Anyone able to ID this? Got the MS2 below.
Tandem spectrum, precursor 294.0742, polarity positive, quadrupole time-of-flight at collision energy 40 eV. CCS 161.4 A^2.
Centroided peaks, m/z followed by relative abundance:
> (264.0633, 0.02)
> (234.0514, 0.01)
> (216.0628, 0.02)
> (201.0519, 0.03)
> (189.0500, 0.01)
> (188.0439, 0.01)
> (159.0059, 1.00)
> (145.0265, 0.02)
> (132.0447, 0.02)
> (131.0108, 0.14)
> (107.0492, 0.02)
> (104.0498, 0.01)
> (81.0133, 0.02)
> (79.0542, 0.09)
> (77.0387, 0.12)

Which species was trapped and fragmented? [M+H-H2O]+. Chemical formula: C15H12F3NO3. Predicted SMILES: COc1ccc(NC(=O)c2c(F)ccc(F)c2F)cc1CO.
